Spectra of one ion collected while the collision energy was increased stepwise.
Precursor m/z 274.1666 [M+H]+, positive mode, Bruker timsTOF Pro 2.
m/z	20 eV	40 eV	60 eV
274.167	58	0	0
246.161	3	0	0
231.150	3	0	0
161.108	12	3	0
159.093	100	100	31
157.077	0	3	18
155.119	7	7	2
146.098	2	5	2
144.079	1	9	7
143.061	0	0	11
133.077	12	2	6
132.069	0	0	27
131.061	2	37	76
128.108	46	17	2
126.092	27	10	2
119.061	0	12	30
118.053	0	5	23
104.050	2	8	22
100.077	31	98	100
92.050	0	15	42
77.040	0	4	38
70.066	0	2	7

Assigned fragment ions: 128.108 C7H14NO+, 126.092 C7H12NO+, 100.077 C5H10NO+, 77.040 C6H5+
Molecular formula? C14H19N5O
Putative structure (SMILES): c1ccc(-n2nnnc2CCCN2CCOCC2)cc1
